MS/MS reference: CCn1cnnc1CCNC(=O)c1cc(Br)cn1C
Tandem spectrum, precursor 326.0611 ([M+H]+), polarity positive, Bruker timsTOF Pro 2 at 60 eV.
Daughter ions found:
|m/e|relative abundance %|assignment|
|---|---|---|
|78.0339|23.0|C5H4N+|
|79.0421|37.0|C5H5N+|
|83.0481|4.1||
|96.0560|100.0|C4H6N3+|
|110.0720|2.6|C5H8N3+|
|116.9339|5.9||
|124.0873|24.4|C6H10N3+|
|130.9497|20.4||
|139.0618|4.7|C5H7N4O+|
|157.9607|26.7|C5H5BrN+|
|167.0942|4.2|C7H11N4O+|
|185.9558|42.5|C6H5BrNO+|
Ion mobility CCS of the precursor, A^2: 169.6
